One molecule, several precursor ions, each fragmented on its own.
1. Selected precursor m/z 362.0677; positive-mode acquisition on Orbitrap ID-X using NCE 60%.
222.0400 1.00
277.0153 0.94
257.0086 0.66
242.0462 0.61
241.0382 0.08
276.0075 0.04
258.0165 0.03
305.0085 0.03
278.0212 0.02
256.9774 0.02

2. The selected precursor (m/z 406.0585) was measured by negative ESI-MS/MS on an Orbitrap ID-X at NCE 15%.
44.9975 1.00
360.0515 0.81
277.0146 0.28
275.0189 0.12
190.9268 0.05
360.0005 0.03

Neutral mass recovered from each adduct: 361.0604 from 362.0677 as [M+H]+, 361.0603 from 406.0585 as [M+HCOO]-.
Formula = C15H12ClF4N3O
Fragments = from the [M+H]+ precursor, 277.0153 C11H6ClF4N2+; 257.0086 C11H5ClF3N2+; 242.0462 C11H6F4N2+; 241.0382 C11H5F4N2+; 222.0400 C11H5F3N2+
Smiles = Cn1cc(C(F)(F)F)nc1-c1cc(C(=O)NC2CC2)c(Cl)cc1F
